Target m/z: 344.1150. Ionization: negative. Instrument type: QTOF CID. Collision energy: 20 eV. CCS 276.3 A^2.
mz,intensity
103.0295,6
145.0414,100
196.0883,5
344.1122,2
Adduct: [M-H]-
Neutral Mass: 345.1226
Candidate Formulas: C19H15N5O2 (-0.9 ppm), C11H17ClFN9O (-1.7 ppm), C18H19NO6 (+3.0 ppm), C10H24ClN5O4S (-4.3 ppm), C13H20ClN5O4 (+5.5 ppm); 62 CHNOPSFCl formulas within 10 ppm
Formula: C19H15N5O2
Smiles: O=C(Nc1ccc(Cn2cccn2)cc1)c1cc(-c2ccncc2)on1
